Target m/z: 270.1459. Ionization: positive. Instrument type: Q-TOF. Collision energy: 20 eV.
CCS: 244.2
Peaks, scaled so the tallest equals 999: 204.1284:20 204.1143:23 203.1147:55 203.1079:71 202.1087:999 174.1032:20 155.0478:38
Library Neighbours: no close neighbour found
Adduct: [M+H]+
Candidate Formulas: C13H15N7 (-1.0 ppm), C12H25ClFNS (+2.2 ppm), C7H20ClN7O2 (+7.1 ppm); 16 CHNOPSFCl formulas within 10 ppm
Formula: C13H15N7
Smiles: n1nc(NCCn2ccnc2)ccc1-n1ccc(C)n1
Name: N-[2-(1H-imidazol-1-yl)ethyl]-6-(3-methyl-1H-pyrazol-1-yl)pyridazin-3-amine
